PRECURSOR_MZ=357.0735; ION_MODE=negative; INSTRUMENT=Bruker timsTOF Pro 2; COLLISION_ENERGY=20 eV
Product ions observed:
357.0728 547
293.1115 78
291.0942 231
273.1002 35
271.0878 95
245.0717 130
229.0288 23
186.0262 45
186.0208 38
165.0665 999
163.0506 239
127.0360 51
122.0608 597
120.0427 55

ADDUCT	[M-H]-
PRECURSOR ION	C15H15F2N2O4S-
FORMULA	C15H16F2N2O4S
GROUPS	amide, sulfone, benzene ring, aryl fluoride
NAME	2-(2,6-difluoro-4-methylbenzoyl)-5,5-dioxo-5lambda6-thia-2-azaspiro[3.4]octane-8-carboxamide
SMILES	Cc1cc(F)c(C(=O)N2CC3(C2)C(C(N)=O)CCS3(=O)=O)c(F)c1
